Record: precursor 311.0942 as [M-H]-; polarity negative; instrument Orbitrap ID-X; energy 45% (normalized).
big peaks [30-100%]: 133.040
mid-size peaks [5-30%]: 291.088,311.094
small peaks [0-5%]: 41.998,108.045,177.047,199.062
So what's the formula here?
C16H13FN4O2
Report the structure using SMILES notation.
Oc1cccc(Nc2ncc(F)c(Nc3cccc(O)c3)n2)c1
